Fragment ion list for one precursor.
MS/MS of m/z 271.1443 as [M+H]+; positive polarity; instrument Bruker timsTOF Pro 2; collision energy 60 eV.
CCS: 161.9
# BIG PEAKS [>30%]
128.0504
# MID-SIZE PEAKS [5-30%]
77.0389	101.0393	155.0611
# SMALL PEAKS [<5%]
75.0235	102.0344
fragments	155.0611 C10H7N2+, 128.0504 C9H6N+, 77.0389 C6H5+
diagnostic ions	77.0389 = phenyl
formula	C16H18N2O2
rdbe	9
groups	amide, benzene ring, pyridine, morpholine
name	1-(3,3-dimethylmorpholine-4-carbonyl)isoquinoline
smiles	O1CCN(C(=O)c2nccc3ccccc23)C(C)(C)C1
